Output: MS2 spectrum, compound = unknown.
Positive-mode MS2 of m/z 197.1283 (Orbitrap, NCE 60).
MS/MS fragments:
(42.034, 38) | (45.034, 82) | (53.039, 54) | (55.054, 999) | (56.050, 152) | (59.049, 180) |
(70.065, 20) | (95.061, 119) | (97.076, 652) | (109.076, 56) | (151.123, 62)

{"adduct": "[M+H]+", "formula": "C10H16N2O2", "smiles": "Cc1cc(C)n(C(C(=O)O)C(C)C)n1"}
